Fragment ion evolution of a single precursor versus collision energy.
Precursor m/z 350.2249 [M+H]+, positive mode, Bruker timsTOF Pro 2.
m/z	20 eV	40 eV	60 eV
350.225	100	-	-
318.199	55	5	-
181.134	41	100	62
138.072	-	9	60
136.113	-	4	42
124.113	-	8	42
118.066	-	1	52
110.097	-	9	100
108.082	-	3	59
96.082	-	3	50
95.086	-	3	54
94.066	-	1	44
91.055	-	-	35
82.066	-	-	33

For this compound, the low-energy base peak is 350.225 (C19H29FN3O2+) and the high-energy base peak is 110.097 (C7H12N+).
Q: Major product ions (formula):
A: 318.199 C18H25FN3O+; 138.072 C8H9FN+; 124.113 C8H14N+; 110.097 C7H12N+; 96.082 C6H10N+; 95.086 C7H11+; 82.066 C5H8N+
Q: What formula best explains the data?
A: C19H28FN3O2
Q: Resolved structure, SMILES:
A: COC(CNC(=O)N1CCCC2CN(C)CCC21)c1ccc(F)cc1
